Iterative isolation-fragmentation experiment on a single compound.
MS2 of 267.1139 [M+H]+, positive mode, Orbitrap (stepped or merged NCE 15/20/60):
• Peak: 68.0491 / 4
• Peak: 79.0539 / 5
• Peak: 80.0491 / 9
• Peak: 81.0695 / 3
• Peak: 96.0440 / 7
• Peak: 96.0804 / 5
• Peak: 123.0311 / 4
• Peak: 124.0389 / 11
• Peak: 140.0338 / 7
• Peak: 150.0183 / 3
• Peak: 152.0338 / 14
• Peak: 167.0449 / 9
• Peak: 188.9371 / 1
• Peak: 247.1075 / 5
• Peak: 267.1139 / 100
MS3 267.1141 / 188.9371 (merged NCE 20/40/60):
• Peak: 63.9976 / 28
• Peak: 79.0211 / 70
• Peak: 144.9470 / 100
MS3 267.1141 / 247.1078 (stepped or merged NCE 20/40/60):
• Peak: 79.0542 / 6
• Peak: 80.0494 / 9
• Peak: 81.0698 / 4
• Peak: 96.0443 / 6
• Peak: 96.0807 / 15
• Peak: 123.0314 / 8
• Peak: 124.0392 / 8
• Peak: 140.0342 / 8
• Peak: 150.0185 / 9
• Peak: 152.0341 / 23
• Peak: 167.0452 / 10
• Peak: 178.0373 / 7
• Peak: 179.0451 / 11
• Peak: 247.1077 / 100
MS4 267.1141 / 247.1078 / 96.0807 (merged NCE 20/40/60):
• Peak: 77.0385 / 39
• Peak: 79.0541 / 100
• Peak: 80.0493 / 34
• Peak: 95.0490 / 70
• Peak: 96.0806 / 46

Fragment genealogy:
C13H16FN2O3+, minus FH gives C13H15N2O3+, minus C7H5NO3 gives C6H10N+
Question: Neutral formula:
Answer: C13H15FN2O3
Question: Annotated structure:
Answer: O=C(O)c1cncc(C(=O)NC2CCCCC2F)c1
